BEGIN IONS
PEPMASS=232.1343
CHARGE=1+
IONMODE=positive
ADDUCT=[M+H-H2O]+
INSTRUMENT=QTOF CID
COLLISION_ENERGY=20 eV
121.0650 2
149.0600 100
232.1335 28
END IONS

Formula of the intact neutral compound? C14H19NO3. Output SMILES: COc1ccc(C(=O)NCC2(CO)CC2)c(C)c1.
